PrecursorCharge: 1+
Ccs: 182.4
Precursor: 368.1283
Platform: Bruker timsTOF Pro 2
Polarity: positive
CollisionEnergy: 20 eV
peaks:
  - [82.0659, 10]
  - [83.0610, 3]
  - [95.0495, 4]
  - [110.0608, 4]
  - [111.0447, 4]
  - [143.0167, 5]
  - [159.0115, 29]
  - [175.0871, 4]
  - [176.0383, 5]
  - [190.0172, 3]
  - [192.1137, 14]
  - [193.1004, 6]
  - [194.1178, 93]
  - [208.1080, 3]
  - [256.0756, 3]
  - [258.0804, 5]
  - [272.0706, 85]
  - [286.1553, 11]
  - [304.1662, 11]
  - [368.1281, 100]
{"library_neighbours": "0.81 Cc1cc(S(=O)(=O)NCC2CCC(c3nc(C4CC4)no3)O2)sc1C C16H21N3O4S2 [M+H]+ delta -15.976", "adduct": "[M+H]+", "candidate_formulas": "C16H21N3O5S (+2.3 ppm), C14H23FNO7P (+3.8 ppm), C12H25F3NO4PS (+4.4 ppm), C15H24Cl2FN3O2 (-5.3 ppm), C9H21F4N7S2 (-7.0 ppm); 96 CHNOPSFCl formulas within 10 ppm", "formula": "C16H21N3O5S", "precursor_ion": "C16H22N3O5S+", "fragments": "272.0706 C10H14N3O4S+; 258.0804 C11H16NO4S+; 192.1137 C10H14N3O+; 176.0383 C6H10NO3S+; 159.0115 C6H7O3S+; 143.0167 C6H7O2S+; 95.0495 C6H7O+; 82.0659 C5H8N+", "smiles": "c1(C2CC2)noc(C2CCC(CNS(=O)(=O)c3cc(C)oc3C)O2)n1", "name": "N-{[(2R,5S)-5-(3-cyclopropyl-1,2,4-oxadiazol-5-yl)oxolan-2-yl]methyl}-2,5-dimethylfuran-3-sulfonamide"}
